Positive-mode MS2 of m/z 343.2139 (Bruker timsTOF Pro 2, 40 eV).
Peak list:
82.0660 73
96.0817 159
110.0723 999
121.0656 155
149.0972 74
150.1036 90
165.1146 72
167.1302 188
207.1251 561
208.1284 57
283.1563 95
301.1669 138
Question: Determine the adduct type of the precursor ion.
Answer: [M+H]+
Question: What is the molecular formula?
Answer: C19H26N4O2
Question: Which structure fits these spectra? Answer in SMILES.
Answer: CC(C)c1ccccc1OCC(=O)N1CCC(c2nncn2C)CC1
